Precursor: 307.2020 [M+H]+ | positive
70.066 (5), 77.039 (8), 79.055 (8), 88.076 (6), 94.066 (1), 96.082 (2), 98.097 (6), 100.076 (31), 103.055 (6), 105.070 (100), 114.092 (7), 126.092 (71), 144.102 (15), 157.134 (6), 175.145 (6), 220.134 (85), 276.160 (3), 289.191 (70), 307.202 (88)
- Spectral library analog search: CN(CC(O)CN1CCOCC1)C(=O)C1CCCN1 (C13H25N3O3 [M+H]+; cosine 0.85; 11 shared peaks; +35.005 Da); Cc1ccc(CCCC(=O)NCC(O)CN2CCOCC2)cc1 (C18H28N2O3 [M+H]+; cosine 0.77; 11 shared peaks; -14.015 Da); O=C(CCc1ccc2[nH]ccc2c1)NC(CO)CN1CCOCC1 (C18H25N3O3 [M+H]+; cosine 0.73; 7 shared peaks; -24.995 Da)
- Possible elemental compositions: C10H26N8OS (-1.0 ppm), C17H26N2O3 (+1.2 ppm), C12H27ClN6O (+4.0 ppm), C16H31ClO3 (-4.7 ppm), C15H25F3N2O (+9.2 ppm); 14 CHNOPSFCl formulas within 10 ppm
- Formula: C17H26N2O3
- Substructure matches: amide; alcohol; tertiary amine; benzene ring; morpholine
- Elucidated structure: c1ccc(C)cc1CC(=O)N(C)CC(O)CN1CCOCC1
- Annotated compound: N-[2-hydroxy-3-(morpholin-4-yl)propyl]-N-methyl-2-(3-methylphenyl)acetamide
- Instrument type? Bruker timsTOF Pro 2
- CE: 20/40/60 eV combined
- CCS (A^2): 168.7
